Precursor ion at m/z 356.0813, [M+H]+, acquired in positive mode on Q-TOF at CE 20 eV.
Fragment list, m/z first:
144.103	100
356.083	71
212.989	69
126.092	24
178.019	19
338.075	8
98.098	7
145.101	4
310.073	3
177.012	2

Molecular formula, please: C17H19Cl2NO3. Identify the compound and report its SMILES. O=C(O)C1CCC(C)N(C(=O)C2CC2c2ccc(Cl)cc2Cl)C1.
